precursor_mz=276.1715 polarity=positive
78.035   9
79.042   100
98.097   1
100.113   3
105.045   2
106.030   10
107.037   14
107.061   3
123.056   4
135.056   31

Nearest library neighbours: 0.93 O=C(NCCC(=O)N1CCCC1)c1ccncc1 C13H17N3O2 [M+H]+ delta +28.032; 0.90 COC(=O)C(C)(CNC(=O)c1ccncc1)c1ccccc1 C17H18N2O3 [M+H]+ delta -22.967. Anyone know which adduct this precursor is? [M+H]+. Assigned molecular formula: C15H21N3O2. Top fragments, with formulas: 135.056 C7H7N2O+; 107.037 C6H5NO+; 106.030 C6H4NO+; 79.042 C5H5N+; 78.035 C5H4N+. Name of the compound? N-[3-(3,3-dimethylpyrrolidin-1-yl)-3-oxopropyl]pyridine-4-carboxamide. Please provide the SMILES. CC1(C)CCN(C(=O)CCNC(=O)c2ccncc2)C1. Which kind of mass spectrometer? Bruker timsTOF Pro 2. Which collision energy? 60 eV. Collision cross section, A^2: 178.0.
